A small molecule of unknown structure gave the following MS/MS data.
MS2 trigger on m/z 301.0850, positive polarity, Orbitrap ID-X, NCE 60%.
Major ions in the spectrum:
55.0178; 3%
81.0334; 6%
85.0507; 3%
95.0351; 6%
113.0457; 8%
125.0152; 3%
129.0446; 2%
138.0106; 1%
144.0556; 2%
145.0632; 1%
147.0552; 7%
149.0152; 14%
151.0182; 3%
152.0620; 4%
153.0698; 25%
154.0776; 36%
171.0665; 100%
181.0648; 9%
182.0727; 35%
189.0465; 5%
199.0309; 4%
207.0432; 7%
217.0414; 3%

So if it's [M+H]+, the molecule itself is 301.0850 - 1.0073 = 300.0777 Da.
28 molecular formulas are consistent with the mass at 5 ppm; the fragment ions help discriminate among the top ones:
C15H13ClN4O -0.2 ppm, 100%
C14H13N4O2P +0.4 ppm, 100%
C10H10F2N6O3 -1.7 ppm, 93%
C11H14FN4O3P -3.4 ppm, 100%
Fragment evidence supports C15H13ClN4O and C14H13N4O2P equally; accepted formula C15H13ClN4O at -0.2 ppm with RDBE 11.
With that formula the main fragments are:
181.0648 C13H9O+, loss of C2H5ClN4
171.0665 C9H7N4+, loss of C6H7ClO
154.0776 C12H10+, loss of C3H4ClN4O
153.0698 C12H9+, loss of C3H5ClN4O
149.0152 C9H6Cl+, loss of C6H8N4O
Identified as Clc1ccccc1C1CC(c2ccco2)n2ncnc2N1 (molecular formula C15H13ClN4O).
